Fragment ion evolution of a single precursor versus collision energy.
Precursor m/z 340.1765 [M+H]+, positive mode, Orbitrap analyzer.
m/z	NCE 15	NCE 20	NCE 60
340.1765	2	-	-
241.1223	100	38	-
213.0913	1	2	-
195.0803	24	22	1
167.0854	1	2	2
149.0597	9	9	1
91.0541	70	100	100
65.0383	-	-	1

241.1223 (C16H17O2+) is most intense at low collision energy but is overtaken by 91.0541 (C7H7+) at high collision energy.
FRAGMENTS	241.1223 C16H17O2+; 195.0803 C14H11O+; 91.0541 C7H7+
FORMULA	C18H21N5O2
SMILES	c1cc(OCc2ccccc2)c(OCC)cc1CNc1nnnn1C
